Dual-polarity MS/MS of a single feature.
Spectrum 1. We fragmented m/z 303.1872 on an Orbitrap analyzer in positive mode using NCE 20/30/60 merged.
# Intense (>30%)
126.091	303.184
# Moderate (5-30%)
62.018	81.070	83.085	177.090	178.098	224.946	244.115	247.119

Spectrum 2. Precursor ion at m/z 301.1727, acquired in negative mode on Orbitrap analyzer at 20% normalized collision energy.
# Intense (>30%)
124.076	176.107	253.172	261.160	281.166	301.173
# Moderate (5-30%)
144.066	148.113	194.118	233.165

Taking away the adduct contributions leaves 302.1799 from 303.1872 as [M+H]+, 302.1800 from 301.1727 as [M-H]-.
Q: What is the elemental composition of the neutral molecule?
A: C15H24F2N2O2
Q: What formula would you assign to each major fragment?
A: from the [M+H]+ precursor, 244.115 C12H16F2NO2+; 177.090 C11H13O2+; 126.091 C7H12NO+; 83.085 C6H11+; 81.070 C6H9+
Q: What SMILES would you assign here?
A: CC(C)NC(=O)C1CCCC(NC(=O)C2C(C)C2(F)F)C1
